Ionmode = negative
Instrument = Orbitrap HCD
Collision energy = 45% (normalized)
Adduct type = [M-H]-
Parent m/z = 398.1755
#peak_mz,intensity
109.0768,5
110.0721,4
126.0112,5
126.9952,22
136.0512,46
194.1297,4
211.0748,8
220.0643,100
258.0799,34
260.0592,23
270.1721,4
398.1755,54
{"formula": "C21H26ClN5O", "smiles": "Cc1nn(-c2ccc(Cl)cc2)c(NC(=O)C(C)Cc2c(C)nn(C)c2C)c1C"}
